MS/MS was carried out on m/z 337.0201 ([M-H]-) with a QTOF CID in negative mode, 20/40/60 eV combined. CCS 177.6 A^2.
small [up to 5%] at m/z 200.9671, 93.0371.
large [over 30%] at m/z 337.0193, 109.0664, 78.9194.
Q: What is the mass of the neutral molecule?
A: 338.0266
Q: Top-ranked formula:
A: C14H15BrN2O3
Q: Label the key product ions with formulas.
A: 109.0664 C7H9O-; 78.9194 Br-
Q: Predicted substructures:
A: amide; pyridine; furan; aryl bromide
Q: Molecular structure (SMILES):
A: c1cc(CCC(=O)Nc2cc(Br)c(=O)n(C)c2)oc1C
